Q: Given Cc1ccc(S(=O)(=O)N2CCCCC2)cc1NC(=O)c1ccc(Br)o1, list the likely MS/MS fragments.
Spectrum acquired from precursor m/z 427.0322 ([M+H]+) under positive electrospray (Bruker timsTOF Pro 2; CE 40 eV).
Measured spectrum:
|Mass|Abundance|annotation|
|---|---|---|
|84.0818|53|C5H10N+|
|171.0685|22||
|172.9242|14|C5H2BrO2+|
|199.0644|34|C12H9NO2+|
|221.9914|17|C10H9BrN+|
|249.9871|17|C11H9BrNO+|
|277.9825|100|C12H9BrNO2+|
